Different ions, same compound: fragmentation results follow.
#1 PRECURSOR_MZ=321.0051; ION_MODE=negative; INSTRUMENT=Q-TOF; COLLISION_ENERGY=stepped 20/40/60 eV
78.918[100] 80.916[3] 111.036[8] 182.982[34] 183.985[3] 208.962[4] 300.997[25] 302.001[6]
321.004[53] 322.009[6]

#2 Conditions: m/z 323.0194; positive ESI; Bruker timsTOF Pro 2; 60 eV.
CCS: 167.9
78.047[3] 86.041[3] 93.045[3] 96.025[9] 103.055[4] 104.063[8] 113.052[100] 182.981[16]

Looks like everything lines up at 322.0124 from 321.0051 as [M-H]-; 322.0121 from 323.0194 as [M+H]+ neutral.
1. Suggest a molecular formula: C14H12BrFN2O
2. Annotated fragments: from the [M+H]+ precursor, 113.052 C5H6FN2+; 104.063 C8H8+; 103.055 C8H7+; 96.025 C5H3FN+; 93.045 C5H5N2+
3. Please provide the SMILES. Cc1cc(Br)ccc1CC(=O)Nc1ccncc1F
